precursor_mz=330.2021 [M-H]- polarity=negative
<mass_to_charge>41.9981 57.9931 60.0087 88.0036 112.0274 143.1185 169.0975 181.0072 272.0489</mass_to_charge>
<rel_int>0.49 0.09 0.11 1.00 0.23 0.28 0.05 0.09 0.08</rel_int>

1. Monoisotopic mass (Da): 331.2107
2. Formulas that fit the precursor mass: C13H28F3N3O3 (+3.3 ppm), C15H29N3O5 (-4.1 ppm), C11H25F4N7 (-4.2 ppm), C18H31ClFNO (+4.7 ppm); 9 CHNOPSFCl formulas within 5 ppm
3. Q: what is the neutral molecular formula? C15H29N3O5
4. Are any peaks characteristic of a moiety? 41.9981 = cyanate
5. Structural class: Alcohols and polyols
6. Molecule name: Marimastat
7. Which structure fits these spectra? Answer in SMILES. CNC(=O)C(NC(=O)C(CC(C)C)C(O)C(=O)NO)C(C)(C)C
8. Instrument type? Orbitrap ID-X
9. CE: 60% (normalized)
